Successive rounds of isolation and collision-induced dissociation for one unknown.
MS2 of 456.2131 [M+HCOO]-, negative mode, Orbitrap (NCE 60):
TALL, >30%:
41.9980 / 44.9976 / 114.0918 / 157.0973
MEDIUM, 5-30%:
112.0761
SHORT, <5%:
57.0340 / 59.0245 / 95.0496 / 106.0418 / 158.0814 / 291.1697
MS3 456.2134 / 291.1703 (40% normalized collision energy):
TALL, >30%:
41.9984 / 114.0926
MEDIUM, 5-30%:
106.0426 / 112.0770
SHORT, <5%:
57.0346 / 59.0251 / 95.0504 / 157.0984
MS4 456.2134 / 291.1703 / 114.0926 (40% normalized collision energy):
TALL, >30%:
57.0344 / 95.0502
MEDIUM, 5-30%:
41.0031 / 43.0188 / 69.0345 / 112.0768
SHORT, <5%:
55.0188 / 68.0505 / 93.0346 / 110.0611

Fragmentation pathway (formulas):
C24H30N3O6-, minus C8H7NO3 gives C16H23N2O3-, minus C10H11NO2 gives C6H12NO-
1. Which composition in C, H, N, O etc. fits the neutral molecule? C23H29N3O4
2. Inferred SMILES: COc1ccc(CCNC(=O)NC2CCCC(OC(=O)Nc3ccccc3)C2)cc1
